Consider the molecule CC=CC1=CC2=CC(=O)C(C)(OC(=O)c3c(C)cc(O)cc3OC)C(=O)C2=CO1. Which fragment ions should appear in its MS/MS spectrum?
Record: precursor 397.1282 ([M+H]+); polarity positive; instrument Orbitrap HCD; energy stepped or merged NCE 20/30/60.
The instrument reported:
x:79.0540 int:0.02, x:107.0490 int:0.03, x:122.0361 int:0.08, x:150.0312 int:0.04, x:165.0547 int:1.00
